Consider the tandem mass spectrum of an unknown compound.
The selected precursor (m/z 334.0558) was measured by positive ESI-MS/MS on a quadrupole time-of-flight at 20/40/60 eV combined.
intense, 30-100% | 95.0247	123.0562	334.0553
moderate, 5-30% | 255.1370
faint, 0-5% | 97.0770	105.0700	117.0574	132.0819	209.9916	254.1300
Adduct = [M+H]+
Neutral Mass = 333.0477
Formula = C15H16BrN3O
Groups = amide, benzene ring, pyrazole, aryl bromide
Smiles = c12cc(NC(=O)c3cnn(CC)c3)c(Br)cc1CCC2
